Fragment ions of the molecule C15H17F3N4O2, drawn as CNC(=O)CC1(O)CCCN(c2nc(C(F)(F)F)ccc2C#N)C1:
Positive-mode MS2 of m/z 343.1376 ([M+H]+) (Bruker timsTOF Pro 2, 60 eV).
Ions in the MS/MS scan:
s (over 30%) at m/z 77.0384,79.0543 [C6H7+],153.0261 [C7H3F2N2+],168.0370 [C7H4F2N3+],171.0171 [C7H2F3N2+],180.0371 [C8H4F2N3+],200.0434 [C8H5F3N3+],231.0605,250.0600,251.0665,266.0897 [C13H11F3N3+].
m (5 to 30%) at m/z 81.0699 [C6H9+],94.0655 [C6H8N+],95.0726,110.0599 [C6H8NO+],126.0151 [C6H2F2N+],181.0631,224.0501,226.0687,246.0837 [C13H10F2N3+].
Collision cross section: 171.0
